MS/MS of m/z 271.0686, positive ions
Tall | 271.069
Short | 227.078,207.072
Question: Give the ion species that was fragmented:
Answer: [M+H]+
Question: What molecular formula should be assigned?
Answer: C12H9F3N2O2
Question: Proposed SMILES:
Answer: Cc1nn(-c2ccccc2)c(C(F)(F)F)c1C(=O)O
Question: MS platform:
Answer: Orbitrap ID-X
Question: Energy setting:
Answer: 20% (normalized)
